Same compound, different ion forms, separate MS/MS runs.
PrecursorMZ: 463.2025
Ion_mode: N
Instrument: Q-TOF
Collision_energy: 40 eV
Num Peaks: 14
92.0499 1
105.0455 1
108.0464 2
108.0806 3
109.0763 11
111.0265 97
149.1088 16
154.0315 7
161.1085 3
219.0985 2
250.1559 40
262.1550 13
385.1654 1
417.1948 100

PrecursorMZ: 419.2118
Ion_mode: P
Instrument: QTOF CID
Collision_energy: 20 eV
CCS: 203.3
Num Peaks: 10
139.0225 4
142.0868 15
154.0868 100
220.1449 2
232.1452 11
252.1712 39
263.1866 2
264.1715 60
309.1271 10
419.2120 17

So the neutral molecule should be 418.2043 from 463.2025 as [M+HCOO]-, 418.2045 from 419.2118 as [M+H]+.
Q: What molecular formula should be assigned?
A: C21H30N4O3S
Q: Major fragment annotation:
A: from the [M+HCOO]- precursor, 417.1948 C21H29N4O3S-, 262.1550 C14H20N3O2-, 250.1559 C13H20N3O2-, 149.1088 C9H13N2-, 111.0265 C6H7S-
Q: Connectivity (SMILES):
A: COCCN1C(=O)CC(CNC(=O)c2cc(C)sc2C)C1c1cnn(C(C)C)c1
